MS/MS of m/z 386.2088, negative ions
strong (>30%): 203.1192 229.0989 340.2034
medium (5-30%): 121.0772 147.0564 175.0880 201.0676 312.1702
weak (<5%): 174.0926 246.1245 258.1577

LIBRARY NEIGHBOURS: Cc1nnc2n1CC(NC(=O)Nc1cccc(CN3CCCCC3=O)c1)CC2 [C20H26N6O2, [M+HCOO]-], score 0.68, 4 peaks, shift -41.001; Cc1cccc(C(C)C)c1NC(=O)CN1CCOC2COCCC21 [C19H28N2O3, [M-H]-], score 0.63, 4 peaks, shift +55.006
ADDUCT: [M+HCOO]-
CANDIDATE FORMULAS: C20H27N3O2 (+0.8 ppm), C15H27F4N3O (+4.6 ppm), C15H33FNO4P (-7.4 ppm); 28 CHNOPSFCl formulas within 10 ppm
FORMULA: C20H27N3O2
FRAGMENTS: 340.2034 C20H26N3O2-, 229.0989 C13H13N2O2-, 203.1192 C12H15N2O-, 175.0880 C10H11N2O-, 121.0772 C7H9N2-
SMILES: O=C(NCc1cccc(NC(=O)C2CCC2)c1)NCC1CC=CCC1
INSTRUMENT: Bruker timsTOF Pro 2
COLLISION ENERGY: 40 eV
CCS: 198.2
